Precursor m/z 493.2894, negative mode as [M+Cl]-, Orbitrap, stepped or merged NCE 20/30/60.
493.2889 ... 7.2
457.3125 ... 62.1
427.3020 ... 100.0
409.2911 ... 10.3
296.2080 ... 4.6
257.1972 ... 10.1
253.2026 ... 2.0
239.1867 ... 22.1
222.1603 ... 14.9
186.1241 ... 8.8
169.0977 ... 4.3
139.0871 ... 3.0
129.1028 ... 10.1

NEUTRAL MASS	458.3217
CANDIDATE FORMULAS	C21H45ClF2N4O2 (+0.2 ppm), C15H43N10O4P (-1.4 ppm), C21H42N6O5 (-3.6 ppm), C22H40F2N6O2 (+4.2 ppm); 25 CHNOPSFCl formulas within 5 ppm
FORMULA	C21H42N6O5
FRAGMENTS	457.3125 C21H41N6O5-, 427.3020 C20H39N6O4-, 409.2911 C20H37N6O3-, 239.1867 C12H23N4O-, 222.1603 C12H20N3O-
GROUPS	amide; alcohol; primary amine
SMILES	CC(C)CC(N)C(=O)NC(CO)C(=O)NC(CCCCN)C(=O)NC(CC(C)C)C(N)=O
NAME	LSKL, Inhibitor of Thrombospondin (TSP-1)
